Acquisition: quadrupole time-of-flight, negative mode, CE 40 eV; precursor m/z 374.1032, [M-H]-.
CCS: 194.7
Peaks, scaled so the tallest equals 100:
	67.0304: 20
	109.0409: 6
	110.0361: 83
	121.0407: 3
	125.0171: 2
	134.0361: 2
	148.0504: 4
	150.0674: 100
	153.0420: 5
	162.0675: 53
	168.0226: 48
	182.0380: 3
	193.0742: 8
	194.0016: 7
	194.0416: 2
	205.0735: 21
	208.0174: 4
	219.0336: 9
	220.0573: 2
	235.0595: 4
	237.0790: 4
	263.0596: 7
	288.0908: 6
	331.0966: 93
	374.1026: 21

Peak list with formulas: 331.0966 C16H16ClN4O2-; 150.0674 C7H8N3O-; 110.0361 C4H4N3O-. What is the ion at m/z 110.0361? C4H4N3O-. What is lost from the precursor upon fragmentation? CHNO (isocyanic acid) to 331.0966. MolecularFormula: C17H18ClN5O3. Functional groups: amide; benzene ring; pyrrolidine; pyrazole; aryl chloride. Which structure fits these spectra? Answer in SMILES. Cc1ccc(Cl)cc1C(=O)N1CCC(NC(=O)c2cc(C(N)=O)[nH]n2)C1.
